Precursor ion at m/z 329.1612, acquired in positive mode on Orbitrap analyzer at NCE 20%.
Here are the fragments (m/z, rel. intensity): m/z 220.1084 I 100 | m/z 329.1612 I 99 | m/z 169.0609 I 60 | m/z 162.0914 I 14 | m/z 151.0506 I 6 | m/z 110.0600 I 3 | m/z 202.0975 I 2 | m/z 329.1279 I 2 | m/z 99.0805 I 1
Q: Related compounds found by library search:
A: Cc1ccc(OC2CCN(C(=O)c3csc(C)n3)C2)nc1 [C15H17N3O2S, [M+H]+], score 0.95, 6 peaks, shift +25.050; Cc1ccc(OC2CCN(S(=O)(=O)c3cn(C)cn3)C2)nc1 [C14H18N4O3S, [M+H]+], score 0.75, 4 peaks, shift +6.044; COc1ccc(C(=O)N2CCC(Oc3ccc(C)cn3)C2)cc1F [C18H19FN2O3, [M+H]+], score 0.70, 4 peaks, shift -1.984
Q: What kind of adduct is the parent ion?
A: [M+H]+
Q: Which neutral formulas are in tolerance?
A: C17H20N4O3 (+1.2 ppm), C12H21ClN8O (+3.8 ppm), C16H25ClN2O3 (-4.4 ppm); 20 CHNOPSFCl formulas within 5 ppm
Q: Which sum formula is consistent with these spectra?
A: C17H20N4O3
Q: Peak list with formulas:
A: 220.1084 C11H14N3O2+, 162.0914 C10H12NO+, 151.0506 C7H7N2O2+
Q: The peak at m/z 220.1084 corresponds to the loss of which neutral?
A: C6H7NO
Q: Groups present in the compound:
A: amide; pyridine; pyrrolidine; pyrazole
Q: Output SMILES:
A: Cc1cccc(OC2CCN(C(=O)c3cc4n(n3)CCCO4)C2)n1
